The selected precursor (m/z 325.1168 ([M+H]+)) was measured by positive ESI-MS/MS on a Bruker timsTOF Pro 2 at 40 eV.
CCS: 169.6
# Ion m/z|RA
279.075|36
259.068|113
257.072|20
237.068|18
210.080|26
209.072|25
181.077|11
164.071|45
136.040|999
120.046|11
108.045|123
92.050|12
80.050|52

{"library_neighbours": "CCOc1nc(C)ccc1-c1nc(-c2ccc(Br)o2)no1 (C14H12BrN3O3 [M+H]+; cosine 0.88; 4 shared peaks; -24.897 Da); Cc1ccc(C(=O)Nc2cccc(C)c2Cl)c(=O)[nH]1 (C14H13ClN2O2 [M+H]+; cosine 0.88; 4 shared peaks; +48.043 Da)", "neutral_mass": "324.1086", "formula": "C16H15F3N2O2", "fragments": "259.068 C14H9F2N2O+, 136.040 C7H6NO2+, 80.050 C5H6N+", "name": "2-ethoxy-6-methyl-N-[2-(trifluoromethyl)phenyl]pyridine-3-carboxamide", "smiles": "CCOc1nc(C)ccc1C(=O)Nc1ccccc1C(F)(F)F"}
